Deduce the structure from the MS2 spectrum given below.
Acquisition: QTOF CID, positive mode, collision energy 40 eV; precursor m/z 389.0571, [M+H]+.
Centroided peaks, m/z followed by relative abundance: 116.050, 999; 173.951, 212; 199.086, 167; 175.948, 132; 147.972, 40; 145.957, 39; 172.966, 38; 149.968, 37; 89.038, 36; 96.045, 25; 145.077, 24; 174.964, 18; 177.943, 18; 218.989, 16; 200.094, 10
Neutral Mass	388.0494
Fragments	199.086 C12H11N2O+, 173.951 C6H2Cl2NO+, 147.972 C5H4Cl2N+, 145.957 C5H2Cl2N+, 116.050 C8H6N+
Formula	C18H14Cl2N4O2
Rdbe	13
Smiles	N#Cc1ccc(CN2CCC(NC(=O)c3c(Cl)cncc3Cl)C2=O)cc1
Name	3,5-dichloro-N-{1-[(4-cyanophenyl)methyl]-2-oxopyrrolidin-3-yl}pyridine-4-carboxamide
